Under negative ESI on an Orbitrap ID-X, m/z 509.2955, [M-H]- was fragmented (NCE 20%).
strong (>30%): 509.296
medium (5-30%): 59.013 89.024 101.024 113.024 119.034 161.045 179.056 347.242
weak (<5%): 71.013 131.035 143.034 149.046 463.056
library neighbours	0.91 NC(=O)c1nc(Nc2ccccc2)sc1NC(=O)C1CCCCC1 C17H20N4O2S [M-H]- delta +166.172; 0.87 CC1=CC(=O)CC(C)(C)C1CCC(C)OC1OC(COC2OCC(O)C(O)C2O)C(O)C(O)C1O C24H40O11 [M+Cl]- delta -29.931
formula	C24H46O11
diagnostic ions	113.024 = hexuronic-acid or hexose ring fragment, 59.013 = acetate or sugar cross-ring ion
smiles	CCCCCCCCCCCCOC1OC(CO)C(OC2OC(CO)C(O)C(O)C2O)C(O)C1O
